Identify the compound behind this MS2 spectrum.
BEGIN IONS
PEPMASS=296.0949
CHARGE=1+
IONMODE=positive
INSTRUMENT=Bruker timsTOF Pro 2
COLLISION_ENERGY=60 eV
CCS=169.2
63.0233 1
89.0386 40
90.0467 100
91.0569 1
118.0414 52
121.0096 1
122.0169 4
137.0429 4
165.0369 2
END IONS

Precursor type [M+H]+; M(neutral) = 296.0949 - 1.0073 = 295.0876 Da.
Accurate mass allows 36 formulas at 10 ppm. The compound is C14H17NO4S (-0.7 ppm, 7 rings plus double bonds).
Fragment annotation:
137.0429 C8H9S+, loss of C6H9NO4
122.0169 C7H6S+, loss of C7H12NO4
118.0414 C8H6O+, loss of C6H12NO3S
90.0467 C7H6+, loss of C7H12NO4S
89.0386 C7H5+, loss of C7H13NO4S
Annotation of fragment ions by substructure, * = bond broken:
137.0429 *c1ccc(CSC)cc1
122.0169 *SCc1ccc(*)cc1
118.0414 *Cc1ccc(C(*)=O)cc1
90.0467 *Cc1ccc(*)cc1
Best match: 4-{4-[(methylsulfanyl)methyl]benzoyl}morpholine-3-carboxylic acid (C14H17NO4S), SMILES CSCc1ccc(C(=O)N2CCOCC2C(=O)O)cc1
